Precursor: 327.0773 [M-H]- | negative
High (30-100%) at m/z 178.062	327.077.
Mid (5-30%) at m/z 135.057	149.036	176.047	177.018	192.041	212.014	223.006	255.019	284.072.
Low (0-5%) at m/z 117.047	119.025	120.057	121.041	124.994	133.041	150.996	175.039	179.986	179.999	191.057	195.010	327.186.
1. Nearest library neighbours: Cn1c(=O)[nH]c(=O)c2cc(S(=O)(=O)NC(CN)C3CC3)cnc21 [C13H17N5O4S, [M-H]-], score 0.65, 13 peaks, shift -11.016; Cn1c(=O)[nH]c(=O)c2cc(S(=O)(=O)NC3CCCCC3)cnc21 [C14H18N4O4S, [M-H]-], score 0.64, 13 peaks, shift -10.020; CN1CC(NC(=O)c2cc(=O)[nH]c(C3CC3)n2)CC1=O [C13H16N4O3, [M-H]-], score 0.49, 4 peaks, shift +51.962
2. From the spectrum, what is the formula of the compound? C12H16N4O5S
3. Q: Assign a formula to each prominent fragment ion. 212.014 C7H6N3O3S-; 178.062 C8H8N3O2-; 176.047 C8H6N3O2-
4. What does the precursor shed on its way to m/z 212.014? C5H9NO2
5. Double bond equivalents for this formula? 7
6. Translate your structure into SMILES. CCC(CO)NS(=O)(=O)c1cnc2c(c1)c(=O)[nH]c(=O)n2C
7. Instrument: Bruker timsTOF Pro 2
8. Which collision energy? stepped 20/40/60 eV
9. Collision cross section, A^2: 171.5
